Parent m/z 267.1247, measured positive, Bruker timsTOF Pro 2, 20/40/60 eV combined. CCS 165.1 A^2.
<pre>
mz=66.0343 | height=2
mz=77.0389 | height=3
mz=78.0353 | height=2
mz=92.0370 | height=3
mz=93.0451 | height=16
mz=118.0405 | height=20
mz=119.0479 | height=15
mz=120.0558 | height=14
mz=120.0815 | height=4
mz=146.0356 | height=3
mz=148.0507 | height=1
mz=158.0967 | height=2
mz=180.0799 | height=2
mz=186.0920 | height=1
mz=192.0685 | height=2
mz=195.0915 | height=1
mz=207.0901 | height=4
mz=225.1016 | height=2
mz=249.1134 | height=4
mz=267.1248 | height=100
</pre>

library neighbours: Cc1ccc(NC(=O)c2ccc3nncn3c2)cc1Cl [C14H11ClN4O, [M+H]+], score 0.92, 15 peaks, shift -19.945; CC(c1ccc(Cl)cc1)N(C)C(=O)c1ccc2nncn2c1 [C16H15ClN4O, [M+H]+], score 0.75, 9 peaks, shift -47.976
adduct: [M+H]+
neutral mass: 266.1168
formula: C15H14N4O
precursor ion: C15H15N4O+
fragments: 249.1134 C15H13N4+; 120.0815 C8H10N+; 120.0558 C6H6N3+; 119.0479 C8H7O+; 118.0405 C6H4N3+
diagnostic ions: 77.0389 = phenyl
smiles: Cc1ccc(NC(=O)c2ccc3nncn3c2)c(C)c1
